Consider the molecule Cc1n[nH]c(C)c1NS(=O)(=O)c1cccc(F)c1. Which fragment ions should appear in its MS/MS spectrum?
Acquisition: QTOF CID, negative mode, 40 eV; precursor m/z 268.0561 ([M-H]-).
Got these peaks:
75.0247(7)
95.0307(100) [C6H4F-]
110.0404(3)
111.0256(8)
158.9921(47) [C6H4FO2S-]
